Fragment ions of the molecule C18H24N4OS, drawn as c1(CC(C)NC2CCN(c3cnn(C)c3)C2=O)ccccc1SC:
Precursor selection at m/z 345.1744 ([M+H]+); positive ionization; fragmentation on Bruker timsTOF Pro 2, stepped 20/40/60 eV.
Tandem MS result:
<pre>
Peak: 91.055 / 5 = C7H7+,
Peak: 110.072 / 4 = C5H8N3+,
Peak: 115.055 / 4 = C9H7+,
Peak: 117.071 / 11 = C9H9+,
Peak: 135.027 / 35 = C8H7S+,
Peak: 137.041 / 17 = C8H9S+,
Peak: 150.051 / 34 = C9H10S+,
Peak: 152.047 / 2,
Peak: 164.083 / 4 = C8H10N3O+,
Peak: 165.074 / 100 = C10H13S+,
Peak: 167.071 / 5,
Peak: 181.109 / 5 = C8H13N4O+,
Peak: 345.175 / 6 = C18H25N4OS+
</pre>
CCS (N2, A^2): 183.8
